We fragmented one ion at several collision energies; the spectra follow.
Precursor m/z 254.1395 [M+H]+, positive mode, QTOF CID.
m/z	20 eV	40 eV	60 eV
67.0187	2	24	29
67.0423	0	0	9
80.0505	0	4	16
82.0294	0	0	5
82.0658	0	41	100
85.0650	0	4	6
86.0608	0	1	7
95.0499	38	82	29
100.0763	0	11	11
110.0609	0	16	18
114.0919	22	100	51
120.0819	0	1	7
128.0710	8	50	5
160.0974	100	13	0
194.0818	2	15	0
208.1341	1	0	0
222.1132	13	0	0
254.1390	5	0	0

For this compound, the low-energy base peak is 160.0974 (C7H14NO3+) and the high-energy base peak is 82.0658 (C5H8N+).
1. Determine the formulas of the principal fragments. 222.1132 C12H16NO3+; 194.0818 C10H12NO3+; 160.0974 C7H14NO3+; 128.0710 C6H10NO2+; 114.0919 C6H12NO+; 110.0609 C6H8NO+; 100.0763 C5H10NO+; 95.0499 C6H7O+
2. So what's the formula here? C13H19NO4
3. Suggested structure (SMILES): O=C(C=C1CCC1)N1CCCC1(COC)C(=O)O
